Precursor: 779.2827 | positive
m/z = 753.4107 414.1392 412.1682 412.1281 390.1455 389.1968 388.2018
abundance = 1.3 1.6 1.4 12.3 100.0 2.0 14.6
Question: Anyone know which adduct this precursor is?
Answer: [2M+H]+
Question: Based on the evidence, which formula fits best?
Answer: C22H19N3O4
Question: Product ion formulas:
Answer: 390.1455 C22H20N3O4+
Question: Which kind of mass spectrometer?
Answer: Bruker timsTOF Pro 2
Question: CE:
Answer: 20 eV
Question: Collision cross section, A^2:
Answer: 279.6
